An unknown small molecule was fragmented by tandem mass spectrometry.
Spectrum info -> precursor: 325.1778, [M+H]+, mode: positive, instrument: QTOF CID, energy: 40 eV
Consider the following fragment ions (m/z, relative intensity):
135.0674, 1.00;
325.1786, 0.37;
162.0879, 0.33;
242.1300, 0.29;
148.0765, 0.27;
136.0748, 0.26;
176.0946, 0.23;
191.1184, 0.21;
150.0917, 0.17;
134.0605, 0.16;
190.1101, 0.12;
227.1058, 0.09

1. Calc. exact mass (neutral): 324.1699
2. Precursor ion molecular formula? C17H21N6O+
3. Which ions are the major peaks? 148.0765 C9H10NO+, 136.0748 C8H10NO+, 135.0674 C6H7N4+
4. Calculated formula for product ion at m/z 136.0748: C8H10NO+
5. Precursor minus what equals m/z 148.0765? C8H11N5
6. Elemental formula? C17H20N6O
7. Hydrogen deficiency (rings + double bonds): 11
8. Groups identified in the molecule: methoxy, aniline nitrogen, benzene ring, piperazine
9. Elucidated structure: COc1cccc(N2CCN(c3ccc4nnc(C)n4n3)CC2)c1
10. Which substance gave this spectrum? 1-(3-methoxyphenyl)-4-{3-methyl-[1,2,4]triazolo[4,3-b]pyridazin-6-yl}piperazine
